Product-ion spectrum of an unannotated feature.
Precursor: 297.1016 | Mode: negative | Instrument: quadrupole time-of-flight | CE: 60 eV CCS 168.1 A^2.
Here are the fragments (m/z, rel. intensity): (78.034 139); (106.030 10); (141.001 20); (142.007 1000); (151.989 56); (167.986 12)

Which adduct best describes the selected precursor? [M-H]-
What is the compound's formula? C14H19ClN2O3
Resolved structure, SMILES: c1(O)c(Cl)cccc1NC(=O)CCC(=O)N(CC)CC
